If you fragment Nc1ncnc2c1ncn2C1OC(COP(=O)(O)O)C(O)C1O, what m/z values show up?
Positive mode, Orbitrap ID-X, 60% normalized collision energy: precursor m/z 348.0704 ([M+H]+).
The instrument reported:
Product m/z  I  ion
137.0454  48
136.0614  999  C5H6N5+
119.0349  22  C5H3N4+
97.0281  121  C5H5O2+
69.0332  24  C4H5O+
